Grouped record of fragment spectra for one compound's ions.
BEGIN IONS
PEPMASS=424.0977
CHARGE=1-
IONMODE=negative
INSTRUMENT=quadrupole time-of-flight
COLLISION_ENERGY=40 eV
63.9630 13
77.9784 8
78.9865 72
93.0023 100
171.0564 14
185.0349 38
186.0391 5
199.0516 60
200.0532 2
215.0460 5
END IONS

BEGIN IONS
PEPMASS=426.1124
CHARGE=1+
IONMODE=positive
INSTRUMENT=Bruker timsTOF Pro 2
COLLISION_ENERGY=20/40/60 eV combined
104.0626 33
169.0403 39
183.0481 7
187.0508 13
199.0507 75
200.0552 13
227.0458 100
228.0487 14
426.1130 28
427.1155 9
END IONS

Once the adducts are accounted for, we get 425.1050 from 424.0977 as [M-H]-; 425.1051 from 426.1124 as [M+H]+.
Formula: C21H19N3O5S
Fragments: from the [M+H]+ precursor, 227.0458 C12H7N2O3+; 199.0507 C11H7N2O2+; 187.0508 C10H7N2O2+; 169.0403 C10H5N2O+; 104.0626 C8H8+
Smiles: CS(=O)(=O)CC(NC(=O)Cn1cnc2c(oc3ccccc32)c1=O)c1ccccc1
